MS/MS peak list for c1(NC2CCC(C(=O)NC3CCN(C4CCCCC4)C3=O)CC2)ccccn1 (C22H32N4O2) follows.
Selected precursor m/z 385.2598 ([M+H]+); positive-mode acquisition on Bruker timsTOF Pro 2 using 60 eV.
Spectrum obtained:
<mz>95.0605 203.1186 81.0699 112.1125 121.0401 78.0339 185.1079 79.0542 84.0445 183.1497 133.0764 175.1241 83.0856 96.0444 101.0712 99.0553</mz>
<intensity>999 326 324 307 254 215 106 100 82 69 62 56 44 38 29 27</intensity>
<assignment>"C5H7N2+" "C12H15N2O+" "C6H9+" "C7H14N+" "C6H5N2O+" "C5H4N+" "C12H13N2+" "C6H7+" "C4H6NO+" "C10H19N2O+" "C8H9N2+" "C11H15N2+" "C6H11+" "C5H6NO+" "C4H9N2O+" "C4H7N2O+"</assignment>
